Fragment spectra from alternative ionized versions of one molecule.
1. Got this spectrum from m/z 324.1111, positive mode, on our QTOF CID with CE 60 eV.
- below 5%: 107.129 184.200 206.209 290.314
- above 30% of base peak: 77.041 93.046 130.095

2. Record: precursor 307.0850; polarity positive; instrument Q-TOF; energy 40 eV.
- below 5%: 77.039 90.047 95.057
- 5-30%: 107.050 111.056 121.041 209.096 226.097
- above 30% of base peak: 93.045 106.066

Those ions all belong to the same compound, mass 306.0773 from 324.1111 as [M+NH4]+, 306.0777 from 307.0850 as [M+H]+.
Based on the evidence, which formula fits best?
C13H14N4O3S
Peak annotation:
from the [M+NH4]+ precursor, 93.046 C5H5N2+
Report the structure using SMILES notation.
Cc1cnc(C(=O)Nc2ccc(CS(N)(=O)=O)cc2)cn1
What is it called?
5-methyl-N-[4-(sulfamoylmethyl)phenyl]pyrazine-2-carboxamide
